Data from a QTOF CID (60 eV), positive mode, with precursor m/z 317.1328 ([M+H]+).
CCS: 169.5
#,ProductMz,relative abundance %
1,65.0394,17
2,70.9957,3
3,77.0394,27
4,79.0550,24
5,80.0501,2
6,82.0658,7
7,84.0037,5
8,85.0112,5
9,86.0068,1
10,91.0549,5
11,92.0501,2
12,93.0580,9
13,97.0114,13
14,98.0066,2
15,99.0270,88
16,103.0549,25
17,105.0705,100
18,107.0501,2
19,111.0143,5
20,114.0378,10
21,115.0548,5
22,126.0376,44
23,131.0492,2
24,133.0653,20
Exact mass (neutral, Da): 316.1245. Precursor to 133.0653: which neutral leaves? C8H12N2OS. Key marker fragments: 91.0549 = benzyl/tropylium, 77.0394 = phenyl. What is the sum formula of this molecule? C17H20N2O2S. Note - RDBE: 9. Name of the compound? N-[(5-ethyl-1,3-thiazol-2-yl)methyl]-N-methyl-3,4-dihydro-2H-1-benzopyran-2-carboxamide. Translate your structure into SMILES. CCc1cnc(CN(C)C(=O)C2CCc3ccccc3O2)s1.
